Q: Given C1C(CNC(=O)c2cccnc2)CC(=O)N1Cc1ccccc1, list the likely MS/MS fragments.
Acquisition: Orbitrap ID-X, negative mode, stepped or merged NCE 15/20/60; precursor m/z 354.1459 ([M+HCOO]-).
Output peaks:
Large at m/z 308.1403 [C18H18N3O2-].
Medium at m/z 44.9976 41.9980 [CNO-].
Small at m/z 121.0400.
